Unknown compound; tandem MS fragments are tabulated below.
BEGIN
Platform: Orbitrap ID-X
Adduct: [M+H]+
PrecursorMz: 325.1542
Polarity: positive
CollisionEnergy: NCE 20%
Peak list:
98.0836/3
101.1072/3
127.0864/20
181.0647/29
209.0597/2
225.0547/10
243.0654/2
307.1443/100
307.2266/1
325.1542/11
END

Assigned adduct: [M+H]+. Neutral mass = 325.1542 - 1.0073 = 324.1469 Da.
There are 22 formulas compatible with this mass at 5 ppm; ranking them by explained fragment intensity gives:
C9H18F2N8O3 -0.2 ppm, 99%
C11H24N4O5S +0.6 ppm, 99%
C19H20N2O3 -1.4 ppm, 99%
Coverage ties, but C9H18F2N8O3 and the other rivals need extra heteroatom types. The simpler C19H20N2O3 is right (-1.4 ppm; RDBE 11).
Proposed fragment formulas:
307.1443 C19H19N2O2+, loss of water (H2O)
225.0547 C14H9O3+, loss of C5H12N2
181.0647 C13H9O+, loss of C6H12N2O2
127.0864 C6H11N2O+, loss of C13H10O2
98.0836 C5H10N2+, loss of C14H11O3
Substructures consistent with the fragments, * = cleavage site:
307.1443 *C(=O)c1ccccc1-c1ccccc1C(=O)N1CCN(C)CC1
225.0547 *C(=O)c1ccccc1-c1ccccc1C(=O)O
127.0864 *C(=O)N1CCN(C)CC1
98.0836 *N1CCN(C)CC1
Annotation: CN1CCN(C(=O)c2ccccc2-c2ccccc2C(=O)O)CC1, C19H20N2O3
